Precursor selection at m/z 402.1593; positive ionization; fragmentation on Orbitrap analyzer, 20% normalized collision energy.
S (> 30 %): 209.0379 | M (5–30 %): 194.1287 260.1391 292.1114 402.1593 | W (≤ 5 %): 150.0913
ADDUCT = [M+H]+
FORMULA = C19H23N5O3S
SMILES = Cc1ccc(OCC2CCN(C(=O)CC3CSc4ncc(C)c(=O)n43)C2)nn1
